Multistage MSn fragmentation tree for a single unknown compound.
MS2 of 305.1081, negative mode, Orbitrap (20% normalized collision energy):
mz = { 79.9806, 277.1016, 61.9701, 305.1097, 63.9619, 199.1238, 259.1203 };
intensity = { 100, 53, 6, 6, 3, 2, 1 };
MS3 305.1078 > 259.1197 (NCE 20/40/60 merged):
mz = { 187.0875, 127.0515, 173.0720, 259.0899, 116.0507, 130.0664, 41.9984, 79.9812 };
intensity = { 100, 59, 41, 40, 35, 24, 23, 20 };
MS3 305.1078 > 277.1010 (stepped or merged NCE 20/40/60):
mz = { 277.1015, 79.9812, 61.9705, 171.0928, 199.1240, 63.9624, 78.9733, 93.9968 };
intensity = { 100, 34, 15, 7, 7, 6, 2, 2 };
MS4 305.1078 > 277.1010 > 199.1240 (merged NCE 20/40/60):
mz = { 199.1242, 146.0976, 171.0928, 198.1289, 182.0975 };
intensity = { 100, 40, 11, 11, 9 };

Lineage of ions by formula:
C14H17N4O2S- -(CH2S)-> C13H15N4O2-
C14H17N4O2S- -(N2)-> C14H17N2O2S-
{"adduct": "[M-H]-", "formula": "C14H18N4O2S", "smiles": "C(Cc1cn(-c2cccc3c2CCCC3)nn1)S(N)(=O)=O"}
